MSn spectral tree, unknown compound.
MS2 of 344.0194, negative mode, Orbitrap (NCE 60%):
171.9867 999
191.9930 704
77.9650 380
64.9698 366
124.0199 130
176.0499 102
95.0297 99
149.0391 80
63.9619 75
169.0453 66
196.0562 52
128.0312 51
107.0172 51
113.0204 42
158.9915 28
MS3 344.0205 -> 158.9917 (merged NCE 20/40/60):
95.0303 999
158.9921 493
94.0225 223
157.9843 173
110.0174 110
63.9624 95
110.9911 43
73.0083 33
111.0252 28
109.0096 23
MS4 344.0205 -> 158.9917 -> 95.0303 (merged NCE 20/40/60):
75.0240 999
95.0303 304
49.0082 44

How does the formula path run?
C14H9F3NO4S- -(C8H5F2NO2)-> C6H4FO2S- -(O2S)-> C6H4F-
{"adduct": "[M-H]-", "formula": "C14H10F3NO4S", "smiles": "O=C(O)c1ccc(F)c(CNS(=O)(=O)c2ccc(F)cc2F)c1"}
